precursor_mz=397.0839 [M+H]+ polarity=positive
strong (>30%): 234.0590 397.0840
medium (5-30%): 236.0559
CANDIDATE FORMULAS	C15H16F4N2O4S (-0.2 ppm), C10H18Cl2N10OS (+0.9 ppm), C18H15F3N2O3S (+2.7 ppm), C16H15ClF2N6S (+7.8 ppm); 223 CHNOPSFCl formulas within 10 ppm
FORMULA	C18H15F3N2O3S
RDBE	11
SMILES	COc1cccc(-c2nc(Cn3cc(C(F)(F)F)ccc3=O)cs2)c1OC
INSTRUMENT	Bruker timsTOF Pro 2
COLLISION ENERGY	20 eV
CCS	185.7
